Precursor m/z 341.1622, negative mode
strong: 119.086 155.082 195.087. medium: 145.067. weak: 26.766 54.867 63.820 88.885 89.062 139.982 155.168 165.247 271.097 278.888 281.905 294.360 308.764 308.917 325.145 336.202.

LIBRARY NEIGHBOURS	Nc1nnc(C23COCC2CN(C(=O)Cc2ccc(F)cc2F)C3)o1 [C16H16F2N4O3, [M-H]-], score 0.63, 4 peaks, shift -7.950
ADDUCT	[M-H]-
NEUTRAL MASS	342.1692
CANDIDATE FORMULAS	C18H22N4O3 (+0.8 ppm), C12H23N8O2P (+3.9 ppm), C17H27ClN2O3 (-4.5 ppm), C16H32Cl2O3 (-9.9 ppm); 49 CHNOPSFCl formulas within 10 ppm
FORMULA	C18H22N4O3
FRAGMENTS	325.145 C18H19N3O3-, 145.067 C10H9O-, 119.086 C9H11-
SMILES	Cc1ccc(C)c(CC(=O)N2CC3COCC3(c3nnc(N)o3)C2)c1
INSTRUMENT	Bruker timsTOF Pro 2
COLLISION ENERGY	60 eV
CCS	185.9
